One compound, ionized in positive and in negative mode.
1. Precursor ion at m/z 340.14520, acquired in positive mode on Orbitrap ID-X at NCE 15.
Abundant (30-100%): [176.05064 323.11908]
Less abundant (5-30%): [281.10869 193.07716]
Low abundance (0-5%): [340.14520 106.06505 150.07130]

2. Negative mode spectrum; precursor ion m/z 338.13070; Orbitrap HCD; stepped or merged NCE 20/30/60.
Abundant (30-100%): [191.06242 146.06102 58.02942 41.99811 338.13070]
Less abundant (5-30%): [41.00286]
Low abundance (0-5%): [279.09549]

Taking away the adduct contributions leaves 339.1379 from 340.14520 as [M+H]+, 339.1380 from 338.13070 as [M-H]-.
Formula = C19H18FN3O2
Fragments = from the [M+H]+ precursor, 323.11908 C19H16FN2O2+, 281.10869 C17H14FN2O+, 193.07716 C10H10FN2O+, 176.05064 C10H7FNO+
Smiles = Cn1cc(C(=O)NC(CC(N)=O)c2ccccc2)c2cc(F)ccc21
